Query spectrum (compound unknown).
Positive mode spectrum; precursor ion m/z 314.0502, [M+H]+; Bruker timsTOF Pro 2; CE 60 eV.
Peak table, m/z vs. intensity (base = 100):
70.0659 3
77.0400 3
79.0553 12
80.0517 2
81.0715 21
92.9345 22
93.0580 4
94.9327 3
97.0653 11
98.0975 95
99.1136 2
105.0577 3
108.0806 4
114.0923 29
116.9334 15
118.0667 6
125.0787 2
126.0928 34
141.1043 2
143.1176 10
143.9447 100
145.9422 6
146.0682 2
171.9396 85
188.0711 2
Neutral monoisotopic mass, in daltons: 313.0426
What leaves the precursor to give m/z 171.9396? C7H14N2O
Formula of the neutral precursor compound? C12H16BrN3O2
Enter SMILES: CC1CCC(C(N)=O)CN1C(=O)c1cc(Br)c[nH]1
